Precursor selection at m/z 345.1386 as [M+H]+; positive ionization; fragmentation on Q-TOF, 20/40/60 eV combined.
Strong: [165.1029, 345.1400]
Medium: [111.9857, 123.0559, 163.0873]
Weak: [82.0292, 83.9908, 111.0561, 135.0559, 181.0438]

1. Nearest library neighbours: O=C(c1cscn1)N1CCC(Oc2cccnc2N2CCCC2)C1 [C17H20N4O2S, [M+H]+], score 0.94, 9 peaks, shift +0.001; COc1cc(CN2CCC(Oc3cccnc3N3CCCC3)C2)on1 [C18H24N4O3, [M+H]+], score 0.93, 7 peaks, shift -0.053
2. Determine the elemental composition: C17H20N4O2S
3. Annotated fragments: 181.0438 C8H9N2OS+, 165.1029 C9H13N2O+, 163.0873 C9H11N2O+, 123.0559 C6H7N2O+, 111.9857 C4H2NOS+
4. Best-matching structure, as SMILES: O=C(c1ccsn1)N1CCC(Oc2cccnc2N2CCCC2)C1
